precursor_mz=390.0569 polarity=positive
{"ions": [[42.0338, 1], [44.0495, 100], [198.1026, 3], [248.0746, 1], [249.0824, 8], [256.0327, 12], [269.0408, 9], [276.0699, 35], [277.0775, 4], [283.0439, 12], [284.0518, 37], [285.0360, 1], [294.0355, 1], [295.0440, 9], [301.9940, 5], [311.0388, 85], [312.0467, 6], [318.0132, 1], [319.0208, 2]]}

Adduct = [M+H]+
Formula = C19H14Cl2FN3O
Fragments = 283.0439 C16H9ClFN2+, 256.0327 C15H8ClFN+, 44.0495 C2H6N+
Name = Cipargamin
Smiles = CC1Cc2c([nH]c3cc(Cl)c(F)cc23)C2(N1)C(=O)Nc1ccc(Cl)cc12
Instrument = Orbitrap ID-X
Collision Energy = NCE 60
